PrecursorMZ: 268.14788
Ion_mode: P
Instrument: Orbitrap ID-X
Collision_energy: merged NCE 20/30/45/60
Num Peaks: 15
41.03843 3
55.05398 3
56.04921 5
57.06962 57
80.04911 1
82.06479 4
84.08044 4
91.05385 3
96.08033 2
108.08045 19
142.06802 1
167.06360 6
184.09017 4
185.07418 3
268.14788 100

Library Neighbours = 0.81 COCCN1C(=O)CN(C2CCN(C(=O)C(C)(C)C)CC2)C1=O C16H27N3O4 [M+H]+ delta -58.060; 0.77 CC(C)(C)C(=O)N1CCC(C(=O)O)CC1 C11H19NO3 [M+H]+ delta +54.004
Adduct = [M+H]+
Formula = C13H21N3OS
Fragments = 184.09017 C8H14N3S+, 167.06360 C8H11N2S+, 84.08044 C5H10N+, 82.06479 C5H8N+, 57.06962 C4H9+, 56.04921 C3H6N+, 41.03843 C3H5+
Diagnostic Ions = 84.08044 = tetrahydropyridinium (piperidine type); 57.06962 = butyl cation
Smiles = CC(C)(C)C(=O)Nc1ncc(C2CCNCC2)s1
